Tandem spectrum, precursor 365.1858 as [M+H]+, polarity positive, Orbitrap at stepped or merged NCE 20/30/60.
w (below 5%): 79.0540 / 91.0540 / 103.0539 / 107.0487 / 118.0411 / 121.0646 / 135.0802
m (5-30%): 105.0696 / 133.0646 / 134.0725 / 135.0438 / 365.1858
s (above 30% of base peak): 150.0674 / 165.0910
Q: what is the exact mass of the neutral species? 364.1787. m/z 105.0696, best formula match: C8H9+. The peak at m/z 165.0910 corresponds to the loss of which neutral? C12H12N2O. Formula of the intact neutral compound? C22H24N2O3. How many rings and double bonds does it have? 12. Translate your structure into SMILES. c1(-c2ccccc2)c(C)n(CCc2ccc(OC)c(OC)c2)c(C)nc1=O.
